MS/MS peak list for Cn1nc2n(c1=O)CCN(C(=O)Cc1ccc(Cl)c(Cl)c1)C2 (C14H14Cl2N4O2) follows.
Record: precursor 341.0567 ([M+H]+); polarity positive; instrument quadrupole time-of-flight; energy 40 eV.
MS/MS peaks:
strong (>30%): 112.0514 [C4H6N3O+] 155.0932 [C6H11N4O+] 158.9771 [C7H5Cl2+]
medium (5-30%): 341.0577 [C14H15Cl2N4O2+]
weak (<5%): 126.0671 [C5H8N3O+] 138.0675 185.1081
CCS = 163.9
